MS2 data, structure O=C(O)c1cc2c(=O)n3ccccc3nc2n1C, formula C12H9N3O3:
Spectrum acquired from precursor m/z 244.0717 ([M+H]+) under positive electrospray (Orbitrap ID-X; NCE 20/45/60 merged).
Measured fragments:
- abundant (over 30%): 172.0869 [C10H10N3+], 244.0716 [C12H10N3O3+]
- less abundant (5 to 30%): 68.0493, 78.0337, 96.0443, 131.0602, 157.0633 [C9H7N3+], 185.0583 [C10H7N3O+], 198.0660 [C11H8N3O+], 199.0739 [C11H9N3O+], 200.0818 [C11H10N3O+]
- low abundance (up to 5%): 129.0446, 145.0760, 159.0552, 170.0712 [C10H8N3+], 171.0792 [C10H9N3+]
